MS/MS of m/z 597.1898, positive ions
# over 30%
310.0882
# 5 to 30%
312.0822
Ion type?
[2M+Na]+
So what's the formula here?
C13H18FNO3S
Assign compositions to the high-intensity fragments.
310.0882 C13H18FNNaO3S+
MS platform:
Bruker timsTOF Pro 2
Collision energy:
20 eV
Collision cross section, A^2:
235.3
